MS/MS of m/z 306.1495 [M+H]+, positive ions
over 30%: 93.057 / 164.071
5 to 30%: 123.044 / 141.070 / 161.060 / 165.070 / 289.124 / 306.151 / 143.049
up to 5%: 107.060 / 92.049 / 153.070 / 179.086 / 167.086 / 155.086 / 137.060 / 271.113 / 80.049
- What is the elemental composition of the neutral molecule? C20H19NO2
- Fragment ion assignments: 164.071 C9H10NO2+, 161.060 C10H9O2+, 141.070 C11H9+, 123.044 C7H7O2+, 93.057 C6H7N+
- Instrument: Orbitrap ID-X
- Energy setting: NCE 30
